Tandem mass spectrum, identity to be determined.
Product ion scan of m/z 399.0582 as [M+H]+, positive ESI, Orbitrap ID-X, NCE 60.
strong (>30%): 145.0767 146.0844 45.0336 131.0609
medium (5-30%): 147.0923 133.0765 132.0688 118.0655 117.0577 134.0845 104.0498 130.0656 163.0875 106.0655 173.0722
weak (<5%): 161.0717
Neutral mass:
398.0503
State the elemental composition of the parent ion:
C17H17ClFN2O4S+
Write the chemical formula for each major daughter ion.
133.0765 C8H9N2+; 132.0688 C8H8N2+; 131.0609 C8H7N2+; 130.0656 C9H8N+; 118.0655 C8H8N+; 117.0577 C8H7N+; 104.0498 C7H6N+; 45.0336 C2H5O+
Any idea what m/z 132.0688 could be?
C8H8N2+
Which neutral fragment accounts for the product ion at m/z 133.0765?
C9H8ClFO4S
Which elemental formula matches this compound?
C17H16ClFN2O4S
Calc. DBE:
10
Which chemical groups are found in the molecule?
amide; methoxy; aniline nitrogen; sulfonamide; benzene ring; aryl fluoride; aryl chloride
In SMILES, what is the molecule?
COCC(=O)N1CCc2c(NS(=O)(=O)c3cc(F)ccc3Cl)cccc21
